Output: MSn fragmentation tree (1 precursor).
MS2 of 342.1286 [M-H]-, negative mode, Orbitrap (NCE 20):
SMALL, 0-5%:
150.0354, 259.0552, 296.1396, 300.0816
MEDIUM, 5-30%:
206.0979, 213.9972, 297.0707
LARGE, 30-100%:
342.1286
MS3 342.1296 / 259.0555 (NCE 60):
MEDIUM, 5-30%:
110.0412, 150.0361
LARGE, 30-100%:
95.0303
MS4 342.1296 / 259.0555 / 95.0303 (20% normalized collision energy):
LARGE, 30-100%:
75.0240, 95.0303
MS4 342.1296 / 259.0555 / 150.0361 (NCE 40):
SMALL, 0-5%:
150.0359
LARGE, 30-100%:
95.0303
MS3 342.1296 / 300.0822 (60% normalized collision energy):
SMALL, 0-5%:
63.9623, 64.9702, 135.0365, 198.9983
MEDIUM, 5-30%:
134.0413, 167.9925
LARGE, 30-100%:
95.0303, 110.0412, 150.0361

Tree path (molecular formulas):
C15H21FN3O3S-, minus C5H9N gives C10H12FN2O3S-, minus C4H8N2O3S gives C6H4F-
C15H21FN3O3S-, minus C5H9N gives C10H12FN2O3S-, minus C2H7NO2S gives C8H5FNO-
C15H21FN3O3S-, minus C3H6 gives C12H15FN3O3S-
Q: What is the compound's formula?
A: C15H22FN3O3S
Q: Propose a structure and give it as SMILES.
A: C1C(C)CC1NS(=O)(=O)c1cc(F)ccc1NCC(=O)N(C)C
